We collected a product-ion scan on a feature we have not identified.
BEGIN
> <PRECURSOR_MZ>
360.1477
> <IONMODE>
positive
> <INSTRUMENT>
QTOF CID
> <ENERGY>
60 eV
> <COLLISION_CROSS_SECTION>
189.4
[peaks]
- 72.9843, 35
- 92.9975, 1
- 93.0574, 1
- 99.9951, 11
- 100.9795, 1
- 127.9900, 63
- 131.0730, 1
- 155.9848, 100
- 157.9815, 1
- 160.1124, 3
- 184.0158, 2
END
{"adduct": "[M+H]+", "formula": "C19H22ClN3O2", "smiles": "CCOc1ncc(C(=O)N2CCC(Cc3ccccn3)CC2)cc1Cl", "name": "3-chloro-2-ethoxy-5-{4-[(pyridin-2-yl)methyl]piperidine-1-carbonyl}pyridine"}
